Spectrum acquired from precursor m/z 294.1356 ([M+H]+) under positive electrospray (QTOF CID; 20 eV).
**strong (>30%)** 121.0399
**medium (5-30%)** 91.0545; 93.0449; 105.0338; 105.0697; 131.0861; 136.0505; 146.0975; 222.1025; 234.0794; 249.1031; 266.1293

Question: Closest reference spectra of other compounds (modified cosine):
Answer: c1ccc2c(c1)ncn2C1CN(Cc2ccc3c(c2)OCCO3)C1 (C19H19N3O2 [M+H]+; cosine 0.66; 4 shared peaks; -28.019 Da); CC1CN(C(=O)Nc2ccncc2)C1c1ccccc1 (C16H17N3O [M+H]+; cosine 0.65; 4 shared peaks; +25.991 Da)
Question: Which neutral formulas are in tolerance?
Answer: C13H24FNOS2 (0.0 ppm), C16H15N5O (+2.3 ppm), C13H21F2NO2S (+7.6 ppm), C13H25ClNO2P (-9.6 ppm); 23 CHNOPSFCl formulas within 10 ppm
Question: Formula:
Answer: C16H15N5O
Question: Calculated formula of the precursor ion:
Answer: C16H16N5O+
Question: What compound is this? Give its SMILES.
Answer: O=C(NCC1(c2ccccc2)CC1)c1cccn2nnnc12
